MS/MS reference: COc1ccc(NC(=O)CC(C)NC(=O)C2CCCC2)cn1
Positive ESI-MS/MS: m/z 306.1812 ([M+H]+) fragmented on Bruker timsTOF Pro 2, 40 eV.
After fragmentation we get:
strong (>30%): 69.0701 [C5H9+] 86.0603 [C4H8NO+] 110.0479 [C5H6N2O+] 125.0711 [C6H9N2O+] 167.0820 [C8H11N2O2+] 193.0973 [C10H13N2O2+]
medium (5-30%): 69.0334 [C4H5O+] 97.0650 [C6H9O+] 114.0918 [C6H12NO+] 123.0560 [C6H7N2O+] 149.0709 [C8H9N2O+] 151.0505 [C7H7N2O2+]
CCS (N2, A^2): 178.8
